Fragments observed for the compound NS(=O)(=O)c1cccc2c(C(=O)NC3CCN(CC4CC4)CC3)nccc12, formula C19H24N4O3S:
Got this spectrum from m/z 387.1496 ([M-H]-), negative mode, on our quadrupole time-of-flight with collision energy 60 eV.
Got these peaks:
212.0822/5, 207.0224/7, 144.0449/9, 143.0608/100, 141.0459/3, 116.0498/3, 79.9808/2, 77.9651/4
